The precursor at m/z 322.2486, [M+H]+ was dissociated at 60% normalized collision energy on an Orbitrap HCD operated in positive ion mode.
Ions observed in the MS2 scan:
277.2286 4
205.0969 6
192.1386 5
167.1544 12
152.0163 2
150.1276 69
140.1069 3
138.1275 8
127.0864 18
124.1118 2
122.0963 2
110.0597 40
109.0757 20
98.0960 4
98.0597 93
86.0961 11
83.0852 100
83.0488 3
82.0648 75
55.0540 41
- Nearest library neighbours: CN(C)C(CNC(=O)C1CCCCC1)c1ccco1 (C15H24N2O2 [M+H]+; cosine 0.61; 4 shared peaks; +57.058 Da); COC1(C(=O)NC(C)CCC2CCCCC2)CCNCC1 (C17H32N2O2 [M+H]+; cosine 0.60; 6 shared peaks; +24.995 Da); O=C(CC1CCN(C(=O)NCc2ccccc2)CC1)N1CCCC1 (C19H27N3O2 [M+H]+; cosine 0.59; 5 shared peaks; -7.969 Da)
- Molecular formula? C18H31N3O2
- Give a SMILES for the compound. NC(=O)C1(N2CCCCC2)CCN(C(=O)C2CCCCC2)CC1
